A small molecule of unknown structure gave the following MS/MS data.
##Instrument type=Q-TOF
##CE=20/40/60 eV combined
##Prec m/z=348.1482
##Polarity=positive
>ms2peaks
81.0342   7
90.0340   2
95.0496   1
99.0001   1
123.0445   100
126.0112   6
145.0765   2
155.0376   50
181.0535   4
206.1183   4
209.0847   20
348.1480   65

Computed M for [M+H]+: 348.1482 - 1.0073 = 347.1409
Accurate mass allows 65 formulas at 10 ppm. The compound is C18H22ClN3O2 (+2.5 ppm, 9 rings plus double bonds).
Product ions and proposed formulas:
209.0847 C11H14ClN2+, loss of C7H9NO2
155.0376 C7H8ClN2+, loss of C11H15NO2
126.0112 C6H5ClN+, loss of C12H18N2O2
123.0445 C7H7O2+, loss of C11H16ClN3
81.0342 C5H5O+, loss of C13H18ClN3O
The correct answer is N-[1-(3-chloro-6-methylpyridin-2-yl)piperidin-4-yl]-2,5-dimethylfuran-3-carboxamide, C18H22ClN3O2, SMILES Cc1ccc(Cl)c(N2CCC(NC(=O)c3cc(C)oc3C)CC2)n1.
